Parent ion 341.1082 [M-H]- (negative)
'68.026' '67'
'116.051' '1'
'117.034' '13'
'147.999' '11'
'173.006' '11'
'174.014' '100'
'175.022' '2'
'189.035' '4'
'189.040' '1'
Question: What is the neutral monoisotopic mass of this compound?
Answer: 342.1150
Question: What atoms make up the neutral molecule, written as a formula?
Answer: C17H18N4O2S
Question: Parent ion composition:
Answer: C17H17N4O2S-
Question: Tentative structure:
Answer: COc1ccc(-c2csc(CNC(=O)C(C)n3cncn3)c2)cc1
Question: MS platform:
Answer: Bruker timsTOF Pro 2
Question: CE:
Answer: 60 eV
Question: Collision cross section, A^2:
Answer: 190.1
